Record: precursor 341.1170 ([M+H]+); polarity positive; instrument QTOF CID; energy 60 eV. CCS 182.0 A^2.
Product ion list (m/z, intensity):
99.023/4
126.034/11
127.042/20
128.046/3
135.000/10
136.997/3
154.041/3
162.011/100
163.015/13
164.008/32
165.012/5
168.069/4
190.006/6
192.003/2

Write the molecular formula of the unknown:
C18H17ClN4O
Moieties:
amide; benzene ring; pyridine; pyrrolidine; pyrazole; aryl chloride
Which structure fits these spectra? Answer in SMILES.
O=C(c1ccnc2cc(Cl)ccc12)N1CCCC1Cn1cccn1
Identify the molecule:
7-chloro-4-{2-[(1H-pyrazol-1-yl)methyl]pyrrolidine-1-carbonyl}quinoline
